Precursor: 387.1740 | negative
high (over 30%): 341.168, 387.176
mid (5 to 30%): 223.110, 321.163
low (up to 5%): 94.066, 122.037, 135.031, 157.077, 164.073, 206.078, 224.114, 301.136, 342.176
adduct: [M+HCOO]-
formula: C17H24F2N2O3
precursor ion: C18H25F2N2O5-
fragments: 341.168 C17H23F2N2O3-
neutral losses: CH2O2 (formic acid from the adduct) to 341.168
smiles: COc1ccc(C(C)NC(=O)NC2CCC(F)(F)CC2)cc1OC
instrument: Bruker timsTOF Pro 2
collision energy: stepped 20/40/60 eV
ccs: 192.6
